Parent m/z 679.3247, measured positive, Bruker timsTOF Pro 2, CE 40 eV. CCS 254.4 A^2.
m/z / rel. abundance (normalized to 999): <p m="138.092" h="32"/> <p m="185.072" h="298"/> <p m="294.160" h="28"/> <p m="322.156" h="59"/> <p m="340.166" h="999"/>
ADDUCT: [2M+H]+
FORMULA: C19H21N3O3
GROUPS: carboxylic acid; amide; benzene ring; piperidine; pyrazole
SMILES: Cc1ccn(-c2ccc(C(=O)N3CC4CCC3C(C(=O)O)C4)cc2)n1
NAME: 2-[4-(3-methyl-1H-pyrazol-1-yl)benzoyl]-2-azabicyclo[2.2.2]octane-6-carboxylic acid
